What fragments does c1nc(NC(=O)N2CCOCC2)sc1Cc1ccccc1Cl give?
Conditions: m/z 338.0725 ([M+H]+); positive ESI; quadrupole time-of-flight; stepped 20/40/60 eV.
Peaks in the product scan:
        mass    Abundance
     70.0292           11
     85.9699            3
     88.0758           31
     89.0388            3
    114.0554           12
    125.0157           31
    147.0259            3
    251.0045          100
    338.0731           38
CCS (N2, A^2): 179.9
